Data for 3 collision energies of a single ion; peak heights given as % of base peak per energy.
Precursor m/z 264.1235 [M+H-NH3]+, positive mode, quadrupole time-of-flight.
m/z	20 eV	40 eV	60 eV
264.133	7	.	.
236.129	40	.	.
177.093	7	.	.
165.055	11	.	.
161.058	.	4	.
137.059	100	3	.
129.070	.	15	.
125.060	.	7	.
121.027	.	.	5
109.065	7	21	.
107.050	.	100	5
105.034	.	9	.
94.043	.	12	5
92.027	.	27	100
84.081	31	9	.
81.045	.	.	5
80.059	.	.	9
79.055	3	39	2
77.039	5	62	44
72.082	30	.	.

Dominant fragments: 236.129 C13H18NO3+; 165.055 C9H9O3+; 137.059 C8H9O2+; 109.065 C7H9O+; 107.050 C7H7O+; 94.043 C6H6O+; 84.081 C5H10N+; 79.055 C6H7+
What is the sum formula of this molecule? C14H20N2O4
Give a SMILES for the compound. COc1cccc(OCC(=O)NCC(C)(C)C(N)=O)c1
